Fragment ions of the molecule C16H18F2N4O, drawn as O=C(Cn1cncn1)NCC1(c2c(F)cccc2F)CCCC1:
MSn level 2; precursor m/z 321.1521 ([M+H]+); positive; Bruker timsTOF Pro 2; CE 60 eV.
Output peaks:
70.040 6; 81.070 2; 101.020 3; 127.036 100; 133.045 4; 153.052 7
Ion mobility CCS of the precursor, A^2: 176.5
